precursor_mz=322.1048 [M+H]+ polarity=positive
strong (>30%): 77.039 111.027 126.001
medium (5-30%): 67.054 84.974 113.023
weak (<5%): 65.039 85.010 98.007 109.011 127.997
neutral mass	321.0970
formula	C15H19N3OS2
precursor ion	C15H20N3OS2+
smiles	c1cc(C(C)N2CCN(C(=O)c3csnc3C)CC2)cs1
instrument	Bruker timsTOF Pro 2
collision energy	60 eV
ccs	177.6
